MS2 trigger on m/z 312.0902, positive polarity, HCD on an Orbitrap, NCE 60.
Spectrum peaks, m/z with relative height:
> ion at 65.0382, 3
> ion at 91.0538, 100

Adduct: [M+H]+
Formula: C17H14ClN3O
Fragments: 91.0538 C7H7+
Smiles: O=c1c(Cl)c(NCc2ccccc2)cnn1-c1ccccc1
